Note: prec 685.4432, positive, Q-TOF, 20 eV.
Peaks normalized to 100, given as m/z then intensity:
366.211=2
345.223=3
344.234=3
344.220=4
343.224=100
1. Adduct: [2M+H]+
2. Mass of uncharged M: 342.2168
3. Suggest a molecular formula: C18H26N6O
